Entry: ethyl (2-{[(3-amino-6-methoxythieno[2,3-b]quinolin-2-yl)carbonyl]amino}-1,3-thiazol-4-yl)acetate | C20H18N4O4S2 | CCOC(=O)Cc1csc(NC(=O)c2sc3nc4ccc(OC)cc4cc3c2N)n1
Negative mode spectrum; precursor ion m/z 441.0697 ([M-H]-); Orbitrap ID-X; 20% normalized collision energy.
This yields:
strong (>30%): 297.0442 441.0690
medium (5-30%): 185.0380 211.0173 229.0429 361.0393 395.0276 407.0818
